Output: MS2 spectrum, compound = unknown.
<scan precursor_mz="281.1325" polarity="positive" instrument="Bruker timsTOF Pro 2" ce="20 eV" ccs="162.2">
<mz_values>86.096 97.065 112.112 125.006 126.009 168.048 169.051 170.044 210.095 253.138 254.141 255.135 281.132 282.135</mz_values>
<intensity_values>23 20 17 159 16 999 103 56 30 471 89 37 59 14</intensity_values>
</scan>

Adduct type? [M+H]+
What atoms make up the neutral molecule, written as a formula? C14H20N2O2S
Key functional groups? amide; lactam; piperazine; thiophene
Proposed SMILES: CCCC1(C)C(=O)NCCN1C(=O)c1ccc(C)s1
